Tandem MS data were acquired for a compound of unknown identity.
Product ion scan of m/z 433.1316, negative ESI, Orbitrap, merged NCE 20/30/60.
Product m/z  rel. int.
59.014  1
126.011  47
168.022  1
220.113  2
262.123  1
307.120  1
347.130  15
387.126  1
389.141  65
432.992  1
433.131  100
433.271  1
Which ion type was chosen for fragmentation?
[M-H]-
Monoisotopic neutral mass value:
434.1397
Deduce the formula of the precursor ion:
C25H22ClN2O3-
Determine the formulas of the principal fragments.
389.141 C24H22ClN2O-, 347.130 C22H20ClN2-, 126.011 C6H5ClN-
Any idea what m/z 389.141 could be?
C24H22ClN2O-
Characteristic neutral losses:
CO2 (carbon dioxide) to 389.141
Best-fit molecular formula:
C25H23ClN2O3
What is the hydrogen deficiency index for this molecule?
15
Chemical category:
Phenylquinolines
Does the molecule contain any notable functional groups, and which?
carboxylic acid; amide; aniline nitrogen; benzene ring; aryl chloride
Can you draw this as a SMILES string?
CC(=O)N1c2ccc(-c3ccc(C(=O)O)cc3)cc2C(Nc2ccc(Cl)cc2)CC1C
